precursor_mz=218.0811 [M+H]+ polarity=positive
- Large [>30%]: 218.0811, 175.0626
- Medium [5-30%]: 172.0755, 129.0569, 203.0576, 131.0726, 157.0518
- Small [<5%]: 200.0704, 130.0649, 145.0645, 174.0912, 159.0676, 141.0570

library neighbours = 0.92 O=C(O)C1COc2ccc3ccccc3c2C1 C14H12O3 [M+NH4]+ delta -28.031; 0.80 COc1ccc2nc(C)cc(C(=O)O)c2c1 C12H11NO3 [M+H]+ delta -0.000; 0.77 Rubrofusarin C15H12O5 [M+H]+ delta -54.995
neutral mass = 217.0739
formula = C12H11NO3
fragments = 203.0576 C11H9NO3+, 200.0704 C12H10NO2+, 175.0626 C10H9NO2+, 172.0755 C11H10NO+, 157.0518 C10H7NO+, 131.0726 C9H9N+, 129.0569 C9H7N+
neutral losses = CH3 (a methyl radical) to 203.0576; H2O (water) to 200.0704; CH2O2 (formic acid (or H2O + CO)) to 172.0755
groups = carboxylic acid; methoxy; benzene ring; pyridine
smiles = COc1ccc2cc(C(=O)O)c(C)nc2c1
instrument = Orbitrap ID-X
collision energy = stepped or merged NCE 20/45/60
